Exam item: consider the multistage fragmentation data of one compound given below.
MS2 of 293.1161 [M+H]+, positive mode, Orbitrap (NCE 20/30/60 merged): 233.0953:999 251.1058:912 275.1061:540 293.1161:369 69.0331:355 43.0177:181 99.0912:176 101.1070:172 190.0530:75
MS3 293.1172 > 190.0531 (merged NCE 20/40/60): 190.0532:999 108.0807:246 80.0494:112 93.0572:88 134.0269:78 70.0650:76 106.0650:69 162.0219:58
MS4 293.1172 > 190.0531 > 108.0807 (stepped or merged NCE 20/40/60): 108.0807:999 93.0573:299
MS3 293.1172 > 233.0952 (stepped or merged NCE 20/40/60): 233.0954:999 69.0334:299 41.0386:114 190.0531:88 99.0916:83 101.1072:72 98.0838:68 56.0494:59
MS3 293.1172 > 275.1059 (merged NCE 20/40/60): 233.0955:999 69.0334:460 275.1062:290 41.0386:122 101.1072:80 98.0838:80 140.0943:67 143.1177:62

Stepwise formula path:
C11H21N2O5S+ -(C4H9NO2)-> C7H12NO3S+ -(H2O3S)-> C7H10N+
C11H21N2O5S+ -(C2H4O2)-> C9H17N2O3S+
C11H21N2O5S+ -(H2O)-> C11H19N2O4S+
{"formula": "C11H20N2O5S", "smiles": "CC(=O)N1CCCN(S(=O)(=O)CCCC(=O)O)CC1"}
